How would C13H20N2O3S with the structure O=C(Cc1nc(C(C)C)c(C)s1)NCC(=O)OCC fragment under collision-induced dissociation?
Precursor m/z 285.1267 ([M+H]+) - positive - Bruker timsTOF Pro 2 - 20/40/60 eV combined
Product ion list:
mz: 99.0270, int: 17; mz: 113.0426, int: 17; mz: 121.0895, int: 5; mz: 139.0459, int: 10
mz: 154.0695, int: 100; mz: 182.0640, int: 42; mz: 211.0906, int: 19; mz: 285.1277, int: 91
